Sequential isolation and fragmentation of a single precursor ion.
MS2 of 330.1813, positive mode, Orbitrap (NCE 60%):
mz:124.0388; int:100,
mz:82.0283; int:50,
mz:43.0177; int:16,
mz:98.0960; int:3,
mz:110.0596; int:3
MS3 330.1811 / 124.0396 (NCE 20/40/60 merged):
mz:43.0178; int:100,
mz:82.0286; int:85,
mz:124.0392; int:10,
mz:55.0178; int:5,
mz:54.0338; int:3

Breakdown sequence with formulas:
C18H24N3O3+, minus C12H18N2O gives C6H6NO2+
1. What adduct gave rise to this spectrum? [M+H]+
2. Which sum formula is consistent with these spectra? C18H23N3O3
3. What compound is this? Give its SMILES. O=C(c1c(C)noc1C)N1CCCC(COc2ccnc(C)c2)C1
